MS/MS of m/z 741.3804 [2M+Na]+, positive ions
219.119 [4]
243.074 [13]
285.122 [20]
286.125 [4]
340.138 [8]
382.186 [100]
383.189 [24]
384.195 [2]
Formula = C18H25N5O3
Fragments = 382.186 C18H25N5NaO3+, 285.122 C14H18N2NaO3+, 243.074 C11H12N2NaO3+
Smiles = CC(C)Oc1ncccc1C(=O)N1CCCC(O)(Cc2nncn2C)C1
Instrument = Bruker timsTOF Pro 2
Collision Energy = 20/40/60 eV combined
Ccs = 263.8
